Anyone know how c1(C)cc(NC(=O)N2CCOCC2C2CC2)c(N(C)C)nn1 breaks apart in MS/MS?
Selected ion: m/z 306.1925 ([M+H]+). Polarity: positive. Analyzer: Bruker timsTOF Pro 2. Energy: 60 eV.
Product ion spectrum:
LARGE, >30% | 93.045 109.064 110.072 135.067 136.051 151.099 163.062 179.094
MEDIUM, 5-30% | 70.029 91.029 95.060 149.082
CCS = 175.1
